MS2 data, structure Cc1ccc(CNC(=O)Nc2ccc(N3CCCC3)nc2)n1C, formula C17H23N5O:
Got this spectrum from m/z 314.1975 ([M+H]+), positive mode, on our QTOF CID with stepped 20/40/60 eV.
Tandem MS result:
>30%: m/z 108.0810 190.0980
5-30%: m/z 119.0242 148.0510 164.1187 188.0823 207.1244 314.1977
Collision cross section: 181.4
